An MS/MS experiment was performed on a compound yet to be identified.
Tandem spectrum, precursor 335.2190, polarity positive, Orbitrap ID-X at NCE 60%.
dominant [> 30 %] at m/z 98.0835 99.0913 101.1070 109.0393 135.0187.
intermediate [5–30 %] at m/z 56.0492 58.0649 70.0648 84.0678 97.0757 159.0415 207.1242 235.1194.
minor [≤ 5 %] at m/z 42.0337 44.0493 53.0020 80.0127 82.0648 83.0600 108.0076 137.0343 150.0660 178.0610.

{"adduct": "[M+H]+", "neutral_mass": "334.2117", "precursor_ion": "C16H27N6O2+", "fragments": "135.0187 C6H3N2O2+, 109.0393 C5H5N2O+, 101.1070 C5H13N2+, 99.0913 C5H11N2+, 98.0835 C5H10N2+, 70.0648 C4H8N+, 58.0649 C3H8N+, 56.0492 C3H6N+", "formula": "C16H26N6O2", "rdbe": "7", "groups": "amide; tertiary amine; piperazine; pyrazole", "smiles": "CN1CCN(C(=O)Cc2[nH]ncc2C(=O)N2CCN(C)CC2)CC1"}
